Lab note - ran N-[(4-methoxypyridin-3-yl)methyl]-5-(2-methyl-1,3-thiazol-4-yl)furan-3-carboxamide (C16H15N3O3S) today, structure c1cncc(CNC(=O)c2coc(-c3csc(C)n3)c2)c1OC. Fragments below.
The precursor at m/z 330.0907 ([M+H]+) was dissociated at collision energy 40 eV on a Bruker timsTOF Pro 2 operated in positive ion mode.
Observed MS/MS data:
+++ (over 30%): 92.050 122.061 164.017 192.012 330.091. ++ (5 to 30%): 108.045 206.027 223.054.
CCS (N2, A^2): 186.3
